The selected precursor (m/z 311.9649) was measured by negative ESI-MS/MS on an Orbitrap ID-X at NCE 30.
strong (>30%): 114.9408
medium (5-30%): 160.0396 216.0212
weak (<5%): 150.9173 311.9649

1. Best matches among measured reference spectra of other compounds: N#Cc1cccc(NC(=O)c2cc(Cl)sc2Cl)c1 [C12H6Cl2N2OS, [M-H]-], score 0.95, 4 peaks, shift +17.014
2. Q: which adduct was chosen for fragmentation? [M-H]-
3. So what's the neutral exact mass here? 312.9731
4. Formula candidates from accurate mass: C10H2F6NO2P (-1.8 ppm), C13H9Cl2NO2S (-3.0 ppm), C8H6ClF2N3O4S (-4.4 ppm), C6H14Cl2NO5PS (+4.6 ppm); 31 CHNOPSFCl formulas within 5 ppm
5. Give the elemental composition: C13H9Cl2NO2S
6. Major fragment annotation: 160.0396 C9H6NO2-; 114.9408 C4ClS-
7. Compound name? N-(4-acetylphenyl)-2,5-dichlorothiophene-3-carboxamide
8. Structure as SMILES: CC(=O)c1ccc(NC(=O)c2cc(Cl)sc2Cl)cc1
